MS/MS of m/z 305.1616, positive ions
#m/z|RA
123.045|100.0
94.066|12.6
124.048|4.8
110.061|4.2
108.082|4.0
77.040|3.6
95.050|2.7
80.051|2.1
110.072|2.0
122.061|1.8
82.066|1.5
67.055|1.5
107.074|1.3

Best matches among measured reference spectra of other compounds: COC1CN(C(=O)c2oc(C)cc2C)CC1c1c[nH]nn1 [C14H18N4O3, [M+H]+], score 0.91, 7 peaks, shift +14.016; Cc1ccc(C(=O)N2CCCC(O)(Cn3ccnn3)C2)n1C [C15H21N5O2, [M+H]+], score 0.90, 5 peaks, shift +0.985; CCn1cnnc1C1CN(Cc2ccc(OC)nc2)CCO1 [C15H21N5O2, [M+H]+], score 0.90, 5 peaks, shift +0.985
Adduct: [M+H]+
Possible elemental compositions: C15H20N4O3 (+2.6 ppm), C13H22F2N4S (+3.3 ppm), C9H21N8O2P (+6.0 ppm); 20 CHNOPSFCl formulas within 10 ppm
Provide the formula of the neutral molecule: C15H20N4O3
Which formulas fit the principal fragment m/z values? 123.045 C7H7O2+, 110.061 C6H8NO+, 94.066 C6H8N+
What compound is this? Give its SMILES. COC1CN(C(=O)c2oc(C)cc2C)CC1c1cn(C)nn1
Instrument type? Bruker timsTOF Pro 2
CE: 60 eV
CCS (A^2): 169.7
